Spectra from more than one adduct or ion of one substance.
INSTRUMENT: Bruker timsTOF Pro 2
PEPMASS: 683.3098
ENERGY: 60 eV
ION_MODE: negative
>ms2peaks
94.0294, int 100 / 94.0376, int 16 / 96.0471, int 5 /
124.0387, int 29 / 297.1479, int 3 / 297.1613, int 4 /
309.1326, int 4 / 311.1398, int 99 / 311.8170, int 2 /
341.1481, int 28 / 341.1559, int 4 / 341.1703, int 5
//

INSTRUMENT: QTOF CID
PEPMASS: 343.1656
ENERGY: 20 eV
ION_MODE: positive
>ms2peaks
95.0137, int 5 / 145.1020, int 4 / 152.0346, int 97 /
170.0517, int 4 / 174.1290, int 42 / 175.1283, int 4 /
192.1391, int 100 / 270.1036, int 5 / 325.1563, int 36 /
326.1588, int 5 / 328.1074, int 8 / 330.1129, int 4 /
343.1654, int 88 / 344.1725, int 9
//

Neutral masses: 342.1585 from 683.3098 as [2M-H]-; 342.1583 from 343.1656 as [M+H]+.
What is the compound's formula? C19H22N2O4
What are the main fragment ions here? from the [2M-H]- precursor, 311.1398 C18H19N2O3-; 297.1613 C18H21N2O2-; 124.0387 C6H6NO2-; 96.0471 C5H6NO-; 94.0294 C5H4NO-
Title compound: 5-[3-(hydroxymethyl)-3-phenylpiperidine-1-carbonyl]-4-methoxy-1,2-dihydropyridin-2-one
Structural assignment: COc1cc(=O)[nH]cc1C(=O)N1CCCC(CO)(c2ccccc2)C1
